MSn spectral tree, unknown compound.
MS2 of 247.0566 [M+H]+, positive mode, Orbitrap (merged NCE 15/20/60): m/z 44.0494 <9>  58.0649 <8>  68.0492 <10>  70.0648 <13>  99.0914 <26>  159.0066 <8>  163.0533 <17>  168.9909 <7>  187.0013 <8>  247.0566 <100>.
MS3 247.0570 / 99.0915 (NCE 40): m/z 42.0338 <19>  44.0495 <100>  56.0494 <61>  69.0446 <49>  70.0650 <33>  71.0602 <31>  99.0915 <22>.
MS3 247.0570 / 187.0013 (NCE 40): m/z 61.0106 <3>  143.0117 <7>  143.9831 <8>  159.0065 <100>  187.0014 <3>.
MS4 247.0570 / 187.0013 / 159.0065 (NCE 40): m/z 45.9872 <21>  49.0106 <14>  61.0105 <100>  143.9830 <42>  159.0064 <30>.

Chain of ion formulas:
C9H15N2O2S2+, minus C4H4O2S2 gives C5H11N2+
Q: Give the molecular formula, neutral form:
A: C9H14N2O2S2
Q: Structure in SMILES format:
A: O=S(=O)(c1cccs1)N1CCCNCC1
Q: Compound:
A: 1-(THIOPHENE-2-SULFONYL)-1,4-DIAZEPANE
